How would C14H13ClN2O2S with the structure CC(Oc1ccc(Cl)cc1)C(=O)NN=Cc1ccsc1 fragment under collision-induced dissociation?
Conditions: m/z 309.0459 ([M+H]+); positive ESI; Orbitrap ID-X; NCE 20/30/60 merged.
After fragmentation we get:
[85.0103 / 30; 110.0056 / 35; 127.0320 / 15; 153.0478 / 100; 155.0256 / 13; 181.0429 / 26; 182.0508 / 15; 309.0459 / 16]
